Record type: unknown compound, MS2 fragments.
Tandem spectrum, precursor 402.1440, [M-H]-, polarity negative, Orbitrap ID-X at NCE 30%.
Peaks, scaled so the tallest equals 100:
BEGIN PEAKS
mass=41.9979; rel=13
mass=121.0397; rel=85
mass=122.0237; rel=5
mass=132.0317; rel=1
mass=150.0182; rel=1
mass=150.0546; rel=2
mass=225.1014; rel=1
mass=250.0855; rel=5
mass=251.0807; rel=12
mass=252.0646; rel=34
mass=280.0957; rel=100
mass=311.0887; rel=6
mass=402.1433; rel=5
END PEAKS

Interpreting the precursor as [M-H]- gives M = 402.1440 + 1.0073, i.e. 403.1513 Da.
My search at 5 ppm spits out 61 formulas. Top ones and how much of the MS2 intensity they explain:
C16H18FN9O3 -1.0 ppm, 98%
C18H22ClN7O2 -2.7 ppm, 99%
C23H21N3O4 -4.8 ppm, 100%
The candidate C23H21N3O4 wins on explained fragment intensity; error -4.8 ppm, RDBE 15.
Going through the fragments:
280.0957 C17H14NO3-, loss of C6H6N2O
252.0646 C15H10NO3-, loss of C8H10N2O
251.0807 C15H11N2O2-, loss of C8H9NO2
121.0397 C6H5N2O-, loss of C17H15NO3
41.9979 CNO-, loss of C22H20N2O3; cyanate
Structural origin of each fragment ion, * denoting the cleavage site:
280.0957 *C(Cc1ccccc1)C(=O)Nc1ccc2c(c1)OCCO2
251.0807 *C(=O)C(Cc1ccccc1)NC(=O)c1cccnc1
121.0397 *NC(=O)c1cccnc1
So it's O=C(NC(Cc1ccccc1)C(=O)Nc1ccc2c(c1)OCCO2)c1cccnc1, which fits C23H21N3O4.
